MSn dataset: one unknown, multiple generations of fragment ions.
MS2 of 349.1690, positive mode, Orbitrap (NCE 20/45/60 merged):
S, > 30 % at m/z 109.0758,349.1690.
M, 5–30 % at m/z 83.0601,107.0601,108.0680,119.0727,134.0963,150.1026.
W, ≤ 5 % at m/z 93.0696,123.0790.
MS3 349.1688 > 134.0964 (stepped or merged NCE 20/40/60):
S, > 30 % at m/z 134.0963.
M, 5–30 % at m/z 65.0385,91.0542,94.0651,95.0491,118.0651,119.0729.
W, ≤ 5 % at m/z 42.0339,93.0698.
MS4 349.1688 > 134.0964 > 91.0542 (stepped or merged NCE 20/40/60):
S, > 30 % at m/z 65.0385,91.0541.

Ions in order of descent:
C17H25N4O2S+ -(C8H13N3O2S)-> C9H12N+ -(C2H5N)-> C7H7+
{"adduct": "[M+H]+", "formula": "C17H24N4O2S", "smiles": "Cc1ccc(S(=O)(=O)N2CCC(c3nccn3C)C2)cc1N(C)C"}
